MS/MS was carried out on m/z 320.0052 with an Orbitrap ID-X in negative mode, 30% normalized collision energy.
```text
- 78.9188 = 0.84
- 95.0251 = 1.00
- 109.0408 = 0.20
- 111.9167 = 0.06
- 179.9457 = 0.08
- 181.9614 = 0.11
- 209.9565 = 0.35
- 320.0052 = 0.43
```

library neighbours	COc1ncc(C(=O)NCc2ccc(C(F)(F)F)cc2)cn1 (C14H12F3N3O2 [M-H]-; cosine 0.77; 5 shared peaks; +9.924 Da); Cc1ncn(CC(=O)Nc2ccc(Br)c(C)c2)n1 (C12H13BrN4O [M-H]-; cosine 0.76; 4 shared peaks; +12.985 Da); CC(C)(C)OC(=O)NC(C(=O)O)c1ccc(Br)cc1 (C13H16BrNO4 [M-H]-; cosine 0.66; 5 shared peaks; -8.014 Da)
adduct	[M-H]-
formula	C13H12BrN3O2
fragments	209.9565 C8H5BrNO-, 181.9614 C7H5BrN-, 109.0408 C5H5N2O-, 95.0251 C4H3N2O-, 78.9188 Br-
diagnostic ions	78.9188 = bromide
groups	amide, methoxy, benzene ring, pyrimidine, aryl bromide
name	N-[(3-BROMOPHENYL)METHYL]-2-METHOXYPYRIMIDINE-5-CARBOXAMIDE
smiles	COc1ncc(C(=O)NCc2cccc(Br)c2)cn1
